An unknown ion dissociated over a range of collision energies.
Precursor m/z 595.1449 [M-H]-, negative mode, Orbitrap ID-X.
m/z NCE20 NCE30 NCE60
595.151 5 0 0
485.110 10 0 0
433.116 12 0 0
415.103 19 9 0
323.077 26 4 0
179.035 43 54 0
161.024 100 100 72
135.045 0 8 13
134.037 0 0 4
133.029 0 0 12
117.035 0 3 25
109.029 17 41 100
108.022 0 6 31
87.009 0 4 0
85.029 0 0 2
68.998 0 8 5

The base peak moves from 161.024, C9H5O3-, at the lowest energy to 109.029, C6H5O2-, at the highest.
Exercise: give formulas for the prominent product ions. 485.110 C24H21O11-; 433.116 C21H21O10-; 415.103 C21H19O9-; 323.077 C15H15O8-; 179.035 C9H7O4-; 161.024 C9H5O3-; 135.045 C8H7O2-; 133.029 C8H5O2-. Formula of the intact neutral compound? C30H28O13. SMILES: C(=CC1(O)C=CC(=O)C=C1)C(=O)OCC1OC(Oc2ccc(O)cc2)C(O)C(OC(=O)C=CC2(O)C=CC(=O)C=C2)C1O.
